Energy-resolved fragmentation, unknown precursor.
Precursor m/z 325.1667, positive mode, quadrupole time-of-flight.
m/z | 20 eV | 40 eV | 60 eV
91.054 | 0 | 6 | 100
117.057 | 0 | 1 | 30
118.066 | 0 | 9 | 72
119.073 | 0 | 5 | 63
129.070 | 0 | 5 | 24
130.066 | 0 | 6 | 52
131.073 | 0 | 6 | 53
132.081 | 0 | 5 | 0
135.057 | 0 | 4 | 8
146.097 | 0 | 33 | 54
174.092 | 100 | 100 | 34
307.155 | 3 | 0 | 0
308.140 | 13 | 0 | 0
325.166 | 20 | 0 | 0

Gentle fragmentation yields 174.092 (C11H12NO+) as the main ion, while stronger fragmentation makes 91.054 (C7H7+) the main ion.
1. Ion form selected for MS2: [M+H]+
2. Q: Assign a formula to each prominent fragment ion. 308.140 C18H18N3O2+; 174.092 C11H12NO+; 146.097 C10H12N+; 131.073 C9H9N+; 130.066 C9H8N+; 129.070 C10H9+; 119.073 C8H9N+; 118.066 C8H8N+
3. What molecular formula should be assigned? C18H20N4O2
4. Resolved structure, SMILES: O=C(NCc1cccc(N2CCCC2=O)c1)c1cc(C2CC2)[nH]n1
